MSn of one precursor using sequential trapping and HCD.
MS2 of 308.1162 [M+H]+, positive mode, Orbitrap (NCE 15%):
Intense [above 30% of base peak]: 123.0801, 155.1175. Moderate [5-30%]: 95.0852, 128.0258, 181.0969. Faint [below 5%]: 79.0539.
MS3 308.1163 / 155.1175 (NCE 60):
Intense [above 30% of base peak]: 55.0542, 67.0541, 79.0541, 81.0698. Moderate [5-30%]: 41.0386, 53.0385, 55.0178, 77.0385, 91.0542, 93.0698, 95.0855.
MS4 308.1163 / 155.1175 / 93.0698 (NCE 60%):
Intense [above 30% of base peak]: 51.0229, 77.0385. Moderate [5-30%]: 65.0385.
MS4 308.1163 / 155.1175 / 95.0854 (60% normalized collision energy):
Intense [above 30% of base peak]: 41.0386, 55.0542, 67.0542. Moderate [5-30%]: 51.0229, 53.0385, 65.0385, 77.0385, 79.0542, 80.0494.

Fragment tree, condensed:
C15H19ClN3O2+, minus C7H4ClNO gives C8H15N2O+, minus CH6N2O gives C7H9+
C15H19ClN3O2+, minus C7H4ClNO gives C8H15N2O+, minus CH4N2O gives C7H11+
1. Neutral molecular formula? C15H18ClN3O2
2. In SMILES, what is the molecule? O=C(NNC(=O)C1C2CCCCC21)Nc1ccc(Cl)cc1
